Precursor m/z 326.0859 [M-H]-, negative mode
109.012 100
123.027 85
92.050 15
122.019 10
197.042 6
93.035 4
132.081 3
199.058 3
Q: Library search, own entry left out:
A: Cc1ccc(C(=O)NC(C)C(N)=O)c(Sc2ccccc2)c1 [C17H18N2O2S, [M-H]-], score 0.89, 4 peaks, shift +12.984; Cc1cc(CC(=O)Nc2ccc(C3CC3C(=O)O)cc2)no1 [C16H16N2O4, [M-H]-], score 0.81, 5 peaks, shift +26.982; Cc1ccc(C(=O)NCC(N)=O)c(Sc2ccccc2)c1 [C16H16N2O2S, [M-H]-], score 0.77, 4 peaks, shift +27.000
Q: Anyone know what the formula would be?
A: C18H17NO3S
Q: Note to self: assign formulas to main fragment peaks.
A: 123.027 C7H7S-, 122.019 C7H6S-, 109.012 C6H5S-
Q: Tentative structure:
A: Cc1ccc(C(=O)N2CC(C(=O)O)C2)c(Sc2ccccc2)c1
Q: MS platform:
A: Bruker timsTOF Pro 2
Q: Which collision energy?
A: 60 eV
Q: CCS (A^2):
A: 179.6
